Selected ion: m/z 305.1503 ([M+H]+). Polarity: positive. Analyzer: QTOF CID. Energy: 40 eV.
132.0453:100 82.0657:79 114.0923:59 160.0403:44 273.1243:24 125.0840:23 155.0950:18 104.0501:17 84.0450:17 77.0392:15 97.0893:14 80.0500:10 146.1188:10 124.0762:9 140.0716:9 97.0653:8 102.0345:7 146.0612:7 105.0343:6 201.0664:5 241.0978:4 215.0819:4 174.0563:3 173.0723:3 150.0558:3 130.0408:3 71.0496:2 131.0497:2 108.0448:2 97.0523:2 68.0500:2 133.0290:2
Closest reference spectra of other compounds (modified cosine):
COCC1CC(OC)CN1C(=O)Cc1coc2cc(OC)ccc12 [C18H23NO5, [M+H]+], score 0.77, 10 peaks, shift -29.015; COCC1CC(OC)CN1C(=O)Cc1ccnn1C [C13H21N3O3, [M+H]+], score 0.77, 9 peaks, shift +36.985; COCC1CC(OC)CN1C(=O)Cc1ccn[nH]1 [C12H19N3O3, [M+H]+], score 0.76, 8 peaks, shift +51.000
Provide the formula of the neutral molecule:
C16H20N2O4
Looking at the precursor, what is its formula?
C16H21N2O4+
Major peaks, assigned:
132.0453 C8H6NO+; 114.0923 C6H12NO+; 82.0657 C5H8N+
Motif-indicating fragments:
77.0392 = phenyl
In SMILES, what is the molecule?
C1C(OC)CN(C(=O)Cc2noc3ccccc23)C1COC
